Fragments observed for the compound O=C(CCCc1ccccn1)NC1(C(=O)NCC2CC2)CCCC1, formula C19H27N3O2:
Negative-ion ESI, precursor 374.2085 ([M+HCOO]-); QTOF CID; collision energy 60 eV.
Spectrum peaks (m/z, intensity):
strong (>30%): 181.135
medium (5-30%): 164.108 82.065 92.049 110.060 80.049
weak (<5%): 273.081 98.060 116.037 117.046 276.091
Collision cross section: 191.0
